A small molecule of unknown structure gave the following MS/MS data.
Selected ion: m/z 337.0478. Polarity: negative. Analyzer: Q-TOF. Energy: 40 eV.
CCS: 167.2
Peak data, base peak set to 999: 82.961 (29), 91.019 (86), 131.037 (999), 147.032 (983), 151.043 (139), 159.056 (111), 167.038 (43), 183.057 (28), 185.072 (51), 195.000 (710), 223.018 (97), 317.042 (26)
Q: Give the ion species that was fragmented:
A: [M-H]-
Q: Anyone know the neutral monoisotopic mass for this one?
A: 338.0548
Q: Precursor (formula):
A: C12H12F3N2O4S-
Q: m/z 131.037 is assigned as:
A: C8H5NO-
Q: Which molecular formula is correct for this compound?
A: C12H13F3N2O4S
Q: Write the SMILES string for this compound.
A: O=S(=O)(c1ccc(NC(C)=O)c(F)c1)N1CC(OC(F)F)C1
